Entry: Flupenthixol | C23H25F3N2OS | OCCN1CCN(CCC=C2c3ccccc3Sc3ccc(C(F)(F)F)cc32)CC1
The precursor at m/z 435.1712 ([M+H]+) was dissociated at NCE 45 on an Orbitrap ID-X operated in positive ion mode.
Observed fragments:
peaks = [(56.0492,11,"C3H6N+"),(70.0648,16,"C4H8N+"),(82.0648,22,"C5H8N+"),(96.0804,17,"C6H10N+"),(97.0757,50,"C5H9N2+"),(100.0753,100,"C5H10NO+"),(111.0914,9,"C6H11N2+"),(128.0941,39,"C6H12N2O+"),(139.1227,56,"C8H15N2+"),(169.1331,19,"C9H17N2O+"),(236.0652,15,"C16H12S+"),(265.0291,57,"C14H8F3S+"),(272.0806,22,"C17H11F3+"),(290.0366,17,"C16H9F3S+"),(305.0607,91,"C17H12F3S+"),(307.0763,13,"C17H14F3S+")]
